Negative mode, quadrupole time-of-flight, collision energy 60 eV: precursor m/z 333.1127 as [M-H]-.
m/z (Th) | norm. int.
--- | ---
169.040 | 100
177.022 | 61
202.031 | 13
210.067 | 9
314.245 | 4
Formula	C16H19ClN4O2
Smiles	c1cccc(Cl)c1-c1n[nH]cc1C(=O)NC(C)C(=O)N(C)CC
